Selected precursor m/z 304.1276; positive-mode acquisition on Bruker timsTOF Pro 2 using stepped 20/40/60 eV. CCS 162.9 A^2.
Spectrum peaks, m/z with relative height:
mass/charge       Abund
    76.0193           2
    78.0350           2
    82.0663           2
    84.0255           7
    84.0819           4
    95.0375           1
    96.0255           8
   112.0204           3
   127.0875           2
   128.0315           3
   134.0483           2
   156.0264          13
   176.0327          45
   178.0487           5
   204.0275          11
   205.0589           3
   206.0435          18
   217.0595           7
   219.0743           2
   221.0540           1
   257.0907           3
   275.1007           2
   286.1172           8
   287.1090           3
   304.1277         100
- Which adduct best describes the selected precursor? [M+H]+
- exact_mass_neutral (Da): 303.1195
- Which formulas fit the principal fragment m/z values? 286.1172 C13H15F3N3O+, 217.0595 C9H8F3N2O+, 206.0435 C8H7F3NO2+, 204.0275 C8H5F3NO2+, 178.0487 C7H7F3NO+, 176.0327 C7H5F3NO+, 84.0819 C5H10N+
- Molecular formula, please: C13H16F3N3O2
- SMILES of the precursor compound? NCC1CCN(C(=O)c2ncccc2OCC(F)(F)F)C1
